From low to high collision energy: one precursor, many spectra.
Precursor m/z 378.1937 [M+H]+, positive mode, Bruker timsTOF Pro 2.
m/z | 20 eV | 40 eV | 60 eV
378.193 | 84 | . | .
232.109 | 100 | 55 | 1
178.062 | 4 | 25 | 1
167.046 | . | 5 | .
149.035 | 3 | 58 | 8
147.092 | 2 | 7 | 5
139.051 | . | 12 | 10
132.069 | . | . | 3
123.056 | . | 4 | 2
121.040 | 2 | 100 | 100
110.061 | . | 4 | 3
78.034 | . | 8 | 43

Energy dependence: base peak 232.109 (C12H14N3O2+) at low CE -> 121.040 (C6H5N2O+) at high CE.
formula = C21H23N5O2
smiles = CCc1nc2ccccc2n1C1CCCN(C(=O)c2ccc(C(N)=O)cn2)C1
